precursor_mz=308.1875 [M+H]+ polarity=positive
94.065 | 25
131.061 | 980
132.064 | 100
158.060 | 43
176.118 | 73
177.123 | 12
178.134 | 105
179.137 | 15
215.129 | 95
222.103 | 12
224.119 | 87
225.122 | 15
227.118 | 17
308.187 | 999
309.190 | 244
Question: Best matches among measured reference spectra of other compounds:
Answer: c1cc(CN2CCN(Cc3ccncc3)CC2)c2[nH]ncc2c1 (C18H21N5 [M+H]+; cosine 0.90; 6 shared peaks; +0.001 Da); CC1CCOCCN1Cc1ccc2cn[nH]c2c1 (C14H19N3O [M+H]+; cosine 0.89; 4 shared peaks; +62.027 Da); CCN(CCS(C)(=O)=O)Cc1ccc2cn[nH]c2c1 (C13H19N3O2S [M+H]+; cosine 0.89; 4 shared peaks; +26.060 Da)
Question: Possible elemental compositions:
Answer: C18H21N5 (+1.7 ppm), C17H26ClN3 (-4.2 ppm), C12H23F2N5O2 (-5.7 ppm); 16 CHNOPSFCl formulas within 10 ppm
Question: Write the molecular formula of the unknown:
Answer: C18H21N5
Question: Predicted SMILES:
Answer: c1cncc(CN2CCN(Cc3cccc4cn[nH]c34)CC2)c1
Question: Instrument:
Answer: Bruker timsTOF Pro 2
Question: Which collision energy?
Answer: 20 eV
Question: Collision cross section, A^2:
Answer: 173.5
